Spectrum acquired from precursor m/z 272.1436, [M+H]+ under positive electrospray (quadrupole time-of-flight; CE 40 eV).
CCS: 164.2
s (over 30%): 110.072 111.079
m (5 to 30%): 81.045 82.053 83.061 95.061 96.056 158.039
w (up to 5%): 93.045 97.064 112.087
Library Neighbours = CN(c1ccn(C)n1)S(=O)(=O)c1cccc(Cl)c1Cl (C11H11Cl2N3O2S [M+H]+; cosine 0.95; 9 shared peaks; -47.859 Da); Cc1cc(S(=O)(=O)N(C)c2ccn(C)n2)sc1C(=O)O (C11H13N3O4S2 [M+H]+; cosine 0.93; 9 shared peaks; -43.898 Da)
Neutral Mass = 271.1354
Candidate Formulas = C12H21N3O2S (+3.2 ppm), C11H23ClFNO3 (+4.7 ppm), C14H19F2NO2 (-7.6 ppm), C14H22ClNO2 (+8.9 ppm), C13H22NO3P (+9.6 ppm); 16 CHNOPSFCl formulas within 10 ppm
Formula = C12H21N3O2S
Smiles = CN(c1ccn(C)n1)S(=O)(=O)CCC1CCCC1
